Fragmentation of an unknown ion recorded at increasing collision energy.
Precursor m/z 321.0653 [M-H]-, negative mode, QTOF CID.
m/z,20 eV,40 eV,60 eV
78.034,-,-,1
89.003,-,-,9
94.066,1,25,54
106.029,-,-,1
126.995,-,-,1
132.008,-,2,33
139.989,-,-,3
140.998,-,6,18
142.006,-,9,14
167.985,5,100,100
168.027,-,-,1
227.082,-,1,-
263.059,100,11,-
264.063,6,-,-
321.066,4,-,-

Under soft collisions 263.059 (C13H12ClN2O2-) leads; under hard collisions 167.985 (C7H3ClNO2-) leads.
Top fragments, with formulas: 263.059 C13H12ClN2O2-; 167.985 C7H3ClNO2-; 142.006 C6H5ClNO-; 132.008 C7H2NO2-; 94.066 C6H8N-
Give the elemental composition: C15H15ClN2O4
Structure, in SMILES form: Cc1cc(C(=O)Nc2ccc(OCC(=O)O)c(Cl)c2)c(C)[nH]1
What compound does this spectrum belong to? 2-[2-chloro-4-(2,5-dimethyl-1H-pyrrole-3-amido)phenoxy]acetic acid
